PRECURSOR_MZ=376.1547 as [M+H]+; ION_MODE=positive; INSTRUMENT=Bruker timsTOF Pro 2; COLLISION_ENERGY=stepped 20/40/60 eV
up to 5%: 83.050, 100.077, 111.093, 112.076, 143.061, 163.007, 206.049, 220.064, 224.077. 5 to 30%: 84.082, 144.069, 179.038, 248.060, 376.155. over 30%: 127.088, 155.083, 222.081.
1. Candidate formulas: C18H22ClN5O2 (+3.3 ppm), C13H27FNO8P (+4.2 ppm), C15H26Cl2F3N3 (+4.9 ppm), C15H28ClF2NO3S (+7.4 ppm); 89 CHNOPSFCl formulas within 10 ppm
2. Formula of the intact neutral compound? C18H22ClN5O2
3. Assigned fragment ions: 222.081 C11H13ClN3+; 179.038 C9H8ClN2+; 155.083 C7H11N2O2+; 127.088 C6H11N2O+; 84.082 C5H10N+
4. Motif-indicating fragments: 84.082 = tetrahydropyridinium (piperidine type)
5. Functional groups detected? lactam; aniline nitrogen; nitrile; urea; benzene ring; piperazine; aryl chloride
6. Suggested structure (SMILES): Clc1cc(C#N)ccc1N1CCN(C(=O)NC2C(=O)NCCC2C)CC1
